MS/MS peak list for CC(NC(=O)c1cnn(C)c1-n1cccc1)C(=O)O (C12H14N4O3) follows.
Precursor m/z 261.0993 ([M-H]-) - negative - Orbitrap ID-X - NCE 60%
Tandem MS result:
- high [above 30% of base peak]: 66.0345 [C4H4N-]
- mid [5-30%]: 64.0062	41.9981 [CNO-]	79.0297 [C4H3N2-]
